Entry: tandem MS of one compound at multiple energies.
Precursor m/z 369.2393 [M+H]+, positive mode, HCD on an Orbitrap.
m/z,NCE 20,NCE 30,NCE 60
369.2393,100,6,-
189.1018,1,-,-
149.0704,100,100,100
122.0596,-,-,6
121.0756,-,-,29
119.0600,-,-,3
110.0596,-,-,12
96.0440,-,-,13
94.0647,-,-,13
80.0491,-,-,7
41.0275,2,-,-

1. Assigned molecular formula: C20H28N6O
2. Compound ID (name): N,N-dimethyl-3-{4-[6-methyl-2-(propan-2-yl)pyrimidin-4-yl]piperazine-1-carbonyl}pyridin-2-amine
3. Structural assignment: Cc1cc(N2CCN(C(=O)c3cccnc3N(C)C)CC2)nc(C(C)C)n1
